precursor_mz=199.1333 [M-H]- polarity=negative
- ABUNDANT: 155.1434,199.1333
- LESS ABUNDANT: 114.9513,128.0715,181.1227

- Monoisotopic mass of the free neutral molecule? 200.1412
- Formula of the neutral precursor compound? C11H20O3
- Fragment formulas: 181.1227 C11H17O2-; 155.1434 C10H19O-
- Can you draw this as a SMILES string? CC(C)(C)CCC1(O)CC(C(=O)O)C1
- Which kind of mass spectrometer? Orbitrap ID-X
- Energy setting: stepped or merged NCE 20/30/60
